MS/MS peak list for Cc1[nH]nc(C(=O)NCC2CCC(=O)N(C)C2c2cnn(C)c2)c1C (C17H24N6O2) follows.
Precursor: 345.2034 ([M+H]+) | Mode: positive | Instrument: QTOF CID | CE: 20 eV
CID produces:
109.0874; 0.02 / 121.0772; 0.04 / 123.0560; 0.21
154.1584; 0.04 / 194.1301; 0.48 / 206.1288; 1.00
246.1445; 0.04
Collision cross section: 211.7
